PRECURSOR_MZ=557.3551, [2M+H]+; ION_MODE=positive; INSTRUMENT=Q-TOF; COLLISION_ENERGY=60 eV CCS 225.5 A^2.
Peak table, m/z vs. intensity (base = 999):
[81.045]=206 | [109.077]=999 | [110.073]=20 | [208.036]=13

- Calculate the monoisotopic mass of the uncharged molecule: 278.1743
- Neutral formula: C14H22N4O2
- Assign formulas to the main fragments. 109.077 C6H9N2+, 81.045 C4H5N2+
- Which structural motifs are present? amide, lactam, pyrazole
- Structure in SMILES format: CCn1cc(CN(C(=O)C2CCNC2=O)C(C)C)cn1
